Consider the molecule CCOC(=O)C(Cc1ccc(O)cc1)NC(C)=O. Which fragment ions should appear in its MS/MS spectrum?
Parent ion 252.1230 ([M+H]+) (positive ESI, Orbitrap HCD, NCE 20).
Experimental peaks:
strong (> 30 %): m/z 136.076 [C8H10NO+] 178.086 [C10H12NO2+]
medium (5–30 %): m/z 193.086 [C11H13O3+] 210.113 [C11H16NO3+]
weak (≤ 5 %): m/z 206.081 [C11H12NO3+]
